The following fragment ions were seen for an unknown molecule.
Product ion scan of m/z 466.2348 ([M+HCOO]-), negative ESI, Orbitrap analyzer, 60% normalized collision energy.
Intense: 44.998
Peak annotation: 44.998 CHO2-
Which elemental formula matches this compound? C25H31N3O3
Substructure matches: alcohol, carbamate, benzene ring, piperidine, imidazole
Write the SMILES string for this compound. CC(C)(C)OC(=O)N1CCC(C(CO)n2c(-c3ccccc3)nc3ccccc32)CC1
